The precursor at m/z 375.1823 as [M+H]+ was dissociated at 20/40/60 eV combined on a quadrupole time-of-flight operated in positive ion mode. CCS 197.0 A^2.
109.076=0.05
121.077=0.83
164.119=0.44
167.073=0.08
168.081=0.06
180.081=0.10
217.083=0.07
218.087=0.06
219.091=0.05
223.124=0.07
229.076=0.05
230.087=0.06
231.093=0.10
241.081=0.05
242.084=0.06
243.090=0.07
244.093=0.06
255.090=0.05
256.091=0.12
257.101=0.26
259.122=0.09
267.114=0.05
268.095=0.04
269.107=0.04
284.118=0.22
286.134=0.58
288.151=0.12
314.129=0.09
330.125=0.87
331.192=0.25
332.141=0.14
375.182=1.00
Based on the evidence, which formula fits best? C22H22N4O2. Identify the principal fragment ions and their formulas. 332.141 C20H18N3O2+, 331.192 C21H23N4+, 330.125 C20H16N3O2+, 288.151 C19H18N3+, 286.134 C19H16N3+, 284.118 C19H14N3+, 164.119 C9H14N3+, 121.077 C7H9N2+. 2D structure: O=C(O)c1c2c(nc3ccccc13)C(=Cc1cnn3c1CCC3)CN(CC)C2.
